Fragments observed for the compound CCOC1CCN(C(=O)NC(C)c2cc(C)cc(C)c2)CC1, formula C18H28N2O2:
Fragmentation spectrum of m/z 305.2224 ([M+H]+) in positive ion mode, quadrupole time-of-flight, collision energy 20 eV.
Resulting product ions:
m/z	84.0817	127.0876	128.0713	130.1233	133.1019	156.1025	173.1292	305.2237
RA	59	8	11	100	64	63	35	16
annotation	C5H10N+	C6H11N2O+	C6H10NO2+	C7H16NO+	C10H13+	C8H14NO2+	C8H17N2O2+	C18H29N2O2+
